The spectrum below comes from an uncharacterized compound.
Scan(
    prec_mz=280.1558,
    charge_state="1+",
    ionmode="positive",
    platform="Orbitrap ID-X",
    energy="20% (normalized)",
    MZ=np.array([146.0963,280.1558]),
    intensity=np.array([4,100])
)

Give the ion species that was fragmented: [M+H]+
What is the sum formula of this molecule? C16H17N5
Molecular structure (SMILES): c1ccc(C2CCN(c3ncnc4[nH]ccc34)CC2)nc1
